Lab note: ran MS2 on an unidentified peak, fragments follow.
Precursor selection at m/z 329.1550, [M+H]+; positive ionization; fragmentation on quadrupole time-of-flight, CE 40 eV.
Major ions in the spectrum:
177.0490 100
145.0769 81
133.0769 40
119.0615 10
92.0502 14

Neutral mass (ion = [M+H]+): 329.1550 - 1.0073 = 328.1477 Da.
Taking C16H20N6S from the 49 candidates at 10 ppm (+2.2 ppm error, RDBE 10).
Subformula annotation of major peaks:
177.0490 C9H9N2S+, loss of C7H12N4
145.0769 C9H9N2+, loss of C7H12N4S
133.0769 C8H9N2+, loss of C8H12N4S
119.0615 C7H7N2+, loss of C9H14N4S
Structural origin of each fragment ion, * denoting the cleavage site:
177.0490 *SCc1cn2cccc(C)c2n1
145.0769 *Cc1cn2cccc(C)c2n1
133.0769 *c1cn2cccc(C)c2n1
119.0615 *c1cn2cccc(*)c2n1
Answer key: 1-cyclohexyl-5-[({8-methylimidazo[1,2-a]pyridin-2-yl}methyl)sulfanyl]-1H-1,2,3,4-tetrazole (C16H20N6S); SMILES C1CCCC(n2nnnc2SCc2cn3cccc(C)c3n2)C1
